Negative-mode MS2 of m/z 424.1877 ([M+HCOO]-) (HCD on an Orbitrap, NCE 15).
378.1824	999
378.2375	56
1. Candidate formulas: C22H25N3O3 (-0.2 ppm), C10H25F4N9S (+1.4 ppm), C14H29N5O5S (+1.5 ppm), C11H28ClF2N7O3 (-4.0 ppm); 28 CHNOPSFCl formulas within 5 ppm
2. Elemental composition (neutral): C22H25N3O3
3. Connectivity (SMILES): CCc1ccc(NC(=O)Cn2c(C(C)C)nc3cc4c(cc32)OCCO4)cc1
